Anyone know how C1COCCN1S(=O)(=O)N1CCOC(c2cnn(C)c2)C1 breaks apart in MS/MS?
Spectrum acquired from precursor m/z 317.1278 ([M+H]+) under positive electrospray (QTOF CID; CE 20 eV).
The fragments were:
[(83.061 149) <C4H7N2+>; (84.045 69) <C4H6NO+>; (86.060 25) <C4H8NO+>; (95.061 38) <C5H7N2+>; (105.045 32) <C6H5N2+>; (107.060 23) <C6H7N2+>; (109.077 116) <C6H9N2+>; (125.071 116) <C6H9N2O+>; (136.088 46) <C7H10N3+>; (138.103 33) <C7H12N3+>; (148.088 78) <C8H10N3+>; (150.103 54) <C8H12N3+>; (152.119 25) <C8H14N3+>; (166.098 987) <C8H12N3O+>; (167.106 847); (193.065 219) <C6H13N2O3S+>; (230.059 117) <C8H12N3O3S+>; (232.075 39) <C8H14N3O3S+>; (235.075 43) <C8H15N2O4S+>; (317.128 999) <C12H21N4O4S+>]
Collision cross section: 170.0
